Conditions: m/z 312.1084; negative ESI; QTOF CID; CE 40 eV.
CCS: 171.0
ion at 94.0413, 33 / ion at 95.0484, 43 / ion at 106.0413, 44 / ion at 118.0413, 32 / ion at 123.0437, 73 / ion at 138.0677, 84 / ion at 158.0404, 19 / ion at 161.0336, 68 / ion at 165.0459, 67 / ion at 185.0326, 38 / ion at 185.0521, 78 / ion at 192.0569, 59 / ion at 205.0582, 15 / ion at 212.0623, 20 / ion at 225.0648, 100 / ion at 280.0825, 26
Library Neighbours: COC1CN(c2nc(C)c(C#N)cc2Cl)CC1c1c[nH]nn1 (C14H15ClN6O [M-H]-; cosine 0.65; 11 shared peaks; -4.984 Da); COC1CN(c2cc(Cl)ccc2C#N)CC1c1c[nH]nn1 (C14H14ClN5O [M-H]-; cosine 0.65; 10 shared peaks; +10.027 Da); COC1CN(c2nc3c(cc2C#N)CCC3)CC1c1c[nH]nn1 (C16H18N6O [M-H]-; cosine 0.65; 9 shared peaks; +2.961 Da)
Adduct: [M-H]-
Neutral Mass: 313.1150
Formula: C13H14F3N5O
Smiles: c1(C(F)(F)F)cccnc1N1CC(OC)C(c2c[nH]nn2)C1
